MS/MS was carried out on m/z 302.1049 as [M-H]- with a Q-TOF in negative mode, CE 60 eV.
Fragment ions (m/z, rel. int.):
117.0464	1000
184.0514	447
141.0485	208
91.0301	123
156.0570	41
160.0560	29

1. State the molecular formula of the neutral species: C17H13N5O
2. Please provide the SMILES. O=C(Nc1ccc(-c2ncc[nH]2)cc1)c1ccc2nccn2c1
3. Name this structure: N-[4-(1H-imidazol-2-yl)phenyl]imidazo[1,2-a]pyridine-6-carboxamide
